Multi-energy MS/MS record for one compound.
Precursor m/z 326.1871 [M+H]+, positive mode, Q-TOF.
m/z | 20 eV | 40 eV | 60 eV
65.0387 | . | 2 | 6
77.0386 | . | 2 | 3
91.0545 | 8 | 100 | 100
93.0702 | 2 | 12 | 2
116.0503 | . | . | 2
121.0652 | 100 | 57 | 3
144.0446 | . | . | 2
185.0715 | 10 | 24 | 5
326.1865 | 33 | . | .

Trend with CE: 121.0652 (C8H9O+) dominant early, 91.0545 (C7H7+) dominant late.
Interpreted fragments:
185.0715 C11H9N2O+, 121.0652 C8H9O+, 93.0702 C7H9+, 91.0545 C7H7+
What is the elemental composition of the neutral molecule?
C19H23N3O2
Suggested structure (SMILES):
COc1ccccc1CN(C(=O)c1cc(N(C)C)ccn1)C1CC1
